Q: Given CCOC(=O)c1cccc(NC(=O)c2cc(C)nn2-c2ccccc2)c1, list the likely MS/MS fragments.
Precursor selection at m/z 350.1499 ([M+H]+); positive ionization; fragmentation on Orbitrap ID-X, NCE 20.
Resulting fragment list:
350.148:100 304.108:38 322.118:10 159.091:7 185.071:6
